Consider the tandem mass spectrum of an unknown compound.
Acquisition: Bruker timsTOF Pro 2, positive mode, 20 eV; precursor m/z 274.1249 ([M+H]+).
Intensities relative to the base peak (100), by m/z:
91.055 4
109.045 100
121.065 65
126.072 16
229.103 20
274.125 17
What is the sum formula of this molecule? C16H16FNO2
Output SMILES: COc1ccccc1CC(=O)NCc1ccc(F)cc1
